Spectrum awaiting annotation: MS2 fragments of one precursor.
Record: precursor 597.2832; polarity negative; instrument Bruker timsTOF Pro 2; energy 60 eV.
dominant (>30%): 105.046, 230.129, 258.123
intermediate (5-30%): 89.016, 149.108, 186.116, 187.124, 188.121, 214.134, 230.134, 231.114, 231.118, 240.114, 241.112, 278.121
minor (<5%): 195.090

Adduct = [2M-H]-
Formula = C14H19F2N3O2
Smiles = C(F)(F)C1(O)CN(C(=O)c2cc(C3CCCCC3)n[nH]2)C1
